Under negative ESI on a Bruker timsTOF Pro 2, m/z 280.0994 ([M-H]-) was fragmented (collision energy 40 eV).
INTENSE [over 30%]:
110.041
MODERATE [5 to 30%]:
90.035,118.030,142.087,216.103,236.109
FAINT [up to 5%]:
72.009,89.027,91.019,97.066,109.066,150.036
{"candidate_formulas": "C14H16FNO4 (+1.2 ppm), C11H21Cl2N3O (+1.8 ppm), C9H20ClN5OS (-3.7 ppm), C12H24ClNS2 (+10.0 ppm); 26 CHNOPSFCl formulas within 10 ppm", "formula": "C14H16FNO4", "precursor_ion": "C14H15FNO4-", "fragments": "216.103 C13H14NO2-; 118.030 C7H4NO-; 110.041 C6H5FN-", "smiles": "CC1CC(C)C(C(=O)Nc2cc(C(=O)O)ccc2F)O1"}
